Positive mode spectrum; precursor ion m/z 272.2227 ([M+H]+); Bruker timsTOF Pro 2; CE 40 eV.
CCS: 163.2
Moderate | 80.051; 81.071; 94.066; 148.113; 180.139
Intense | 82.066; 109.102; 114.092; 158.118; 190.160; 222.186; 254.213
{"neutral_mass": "271.2147", "precursor_ion": "C15H30NO3+", "fragments": "254.213 C15H28NO2+, 114.092 C6H12NO+, 109.102 C8H13+", "neutral_losses": "H2O (water) to 254.213", "formula": "C15H29NO3", "rdbe": "2", "groups": "alcohol; methoxy; tertiary amine; pyrrolidine", "smiles": "COCC1CC(OC)CN1CC1(O)CCC(C)CC1", "name": "1-{[(2S,4S)-4-methoxy-2-(methoxymethyl)pyrrolidin-1-yl]methyl}-4-methylcyclohexan-1-ol"}
